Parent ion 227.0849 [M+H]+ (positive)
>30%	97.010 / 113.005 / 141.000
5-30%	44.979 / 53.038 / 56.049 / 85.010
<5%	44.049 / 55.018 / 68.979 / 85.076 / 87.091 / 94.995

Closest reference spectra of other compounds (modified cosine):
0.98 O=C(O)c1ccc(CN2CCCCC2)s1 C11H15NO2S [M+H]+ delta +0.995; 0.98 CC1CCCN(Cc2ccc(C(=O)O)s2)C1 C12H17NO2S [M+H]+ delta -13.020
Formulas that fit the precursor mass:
C10H14N2O2S (+0.1 ppm), C8H8F2N6 (-1.0 ppm), C8H16FO4P (+2.7 ppm), C7H15FN2O3S (-4.9 ppm); 9 CHNOPSFCl formulas within 5 ppm
Write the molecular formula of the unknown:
C10H14N2O2S
Give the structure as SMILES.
O=C(O)c1ccc(CN2CCNCC2)s1
Which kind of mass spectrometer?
Orbitrap ID-X
Which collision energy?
NCE 60%
